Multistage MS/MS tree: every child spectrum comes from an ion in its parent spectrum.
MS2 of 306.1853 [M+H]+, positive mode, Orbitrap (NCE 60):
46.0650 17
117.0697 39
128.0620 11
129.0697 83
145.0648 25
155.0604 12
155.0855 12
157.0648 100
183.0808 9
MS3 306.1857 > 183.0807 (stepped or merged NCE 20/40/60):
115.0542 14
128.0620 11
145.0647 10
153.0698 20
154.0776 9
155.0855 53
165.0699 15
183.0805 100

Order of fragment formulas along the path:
C21H24NO+ -(C8H13N)-> C13H11O+
Which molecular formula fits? C21H23NO
Molecular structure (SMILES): CN(C)C(CCOc1cccc2ccccc12)c1ccccc1
Library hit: Dapoxetine
